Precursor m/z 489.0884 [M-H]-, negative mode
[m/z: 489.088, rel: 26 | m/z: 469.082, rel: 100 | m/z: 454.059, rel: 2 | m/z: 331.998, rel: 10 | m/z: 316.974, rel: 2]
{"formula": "C23H21Cl2FN4O3", "precursor_ion": "C23H20Cl2FN4O3-", "neutral_losses": "FH (hydrogen fluoride) to 469.082", "class": "Benzodiazines", "groups": "amide; methoxy; aniline nitrogen; benzene ring; piperidine; pyrimidine; aryl fluoride", "smiles": "c1(Nc2ccc(Cl)c(Cl)c2F)ncnc2cc(OC)c(OC3CCN(C(=O)C=C)CC3)cc12", "name": "Poziotinib", "instrument": "Orbitrap ID-X", "collision_energy": "20% (normalized)"}
